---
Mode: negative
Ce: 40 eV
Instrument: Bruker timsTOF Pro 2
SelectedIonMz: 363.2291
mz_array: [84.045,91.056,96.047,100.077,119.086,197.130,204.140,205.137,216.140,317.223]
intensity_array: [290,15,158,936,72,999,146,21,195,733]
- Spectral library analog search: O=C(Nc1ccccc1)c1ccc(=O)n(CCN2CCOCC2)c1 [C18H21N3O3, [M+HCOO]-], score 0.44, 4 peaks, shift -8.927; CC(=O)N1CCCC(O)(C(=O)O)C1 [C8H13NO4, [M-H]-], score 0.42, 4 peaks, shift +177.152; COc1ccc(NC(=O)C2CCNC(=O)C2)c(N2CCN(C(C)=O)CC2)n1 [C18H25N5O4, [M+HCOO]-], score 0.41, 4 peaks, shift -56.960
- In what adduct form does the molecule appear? [M+HCOO]-
- If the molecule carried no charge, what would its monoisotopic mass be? 318.2307
- Candidate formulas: C19H30N2O2 (+0.5 ppm), C14H31ClN6 (+3.2 ppm), C12H27FN8O (+5.4 ppm), C17H29F3N2 (+8.2 ppm), C15H26N8 (+9.0 ppm); 9 CHNOPSFCl formulas within 10 ppm
- Predicted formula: C19H30N2O2
- Annotated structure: CC(NC(=O)CCNC(=O)C(C)(C)C)C(C)(C)c1ccccc1
